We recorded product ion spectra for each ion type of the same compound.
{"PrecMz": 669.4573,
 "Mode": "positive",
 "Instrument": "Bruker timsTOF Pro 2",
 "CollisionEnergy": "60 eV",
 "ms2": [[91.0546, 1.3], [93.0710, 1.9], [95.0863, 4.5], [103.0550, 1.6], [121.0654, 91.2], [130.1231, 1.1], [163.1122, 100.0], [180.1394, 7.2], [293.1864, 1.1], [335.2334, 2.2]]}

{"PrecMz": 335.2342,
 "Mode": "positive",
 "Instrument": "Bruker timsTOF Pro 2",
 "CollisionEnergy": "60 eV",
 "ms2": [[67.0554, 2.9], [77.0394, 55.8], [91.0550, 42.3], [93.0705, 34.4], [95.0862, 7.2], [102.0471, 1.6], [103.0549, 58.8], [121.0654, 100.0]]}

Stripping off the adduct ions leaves 334.2250 from 669.4573 as [2M+H]+, 334.2269 from 335.2342 as [M+H]+.
What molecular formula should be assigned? C19H30N2O3
Dominant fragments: from the [M+H]+ precursor, 121.0654 C8H9O+; 103.0549 C8H7+; 93.0705 C7H9+; 91.0550 C7H7+; 77.0394 C6H5+
Q: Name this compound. 3-{2-[4-(propan-2-yloxy)phenyl]ethyl}-1-[(1s,4s)-4-(hydroxymethyl)cyclohexyl]urea
In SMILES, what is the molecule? CC(C)Oc1ccc(CCNC(=O)NC2CCC(CO)CC2)cc1
